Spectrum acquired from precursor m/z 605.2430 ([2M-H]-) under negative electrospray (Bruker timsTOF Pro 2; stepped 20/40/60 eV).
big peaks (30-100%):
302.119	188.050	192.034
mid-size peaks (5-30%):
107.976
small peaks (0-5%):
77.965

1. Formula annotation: C12H21N3O4S
2. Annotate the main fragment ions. 77.965 NO2S-
3. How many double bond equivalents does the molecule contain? 4
4. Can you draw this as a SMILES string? CC(C)c1nc(S(=O)(=O)NCC(C(=O)O)C(C)C)c[nH]1
